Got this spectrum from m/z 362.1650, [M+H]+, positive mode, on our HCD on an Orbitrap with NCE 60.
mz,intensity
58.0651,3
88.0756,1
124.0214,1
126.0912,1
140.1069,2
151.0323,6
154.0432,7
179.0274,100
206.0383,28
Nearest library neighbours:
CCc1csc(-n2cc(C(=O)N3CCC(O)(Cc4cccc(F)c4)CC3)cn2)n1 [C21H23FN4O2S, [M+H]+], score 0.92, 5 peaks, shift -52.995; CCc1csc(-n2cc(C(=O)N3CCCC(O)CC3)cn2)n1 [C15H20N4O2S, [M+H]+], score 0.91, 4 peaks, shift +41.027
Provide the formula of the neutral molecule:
C17H23N5O2S
Compute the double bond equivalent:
9
Translate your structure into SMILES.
CCc1csc(-n2cc(C(=O)N3CCC4OCCN(C)C4C3)cn2)n1
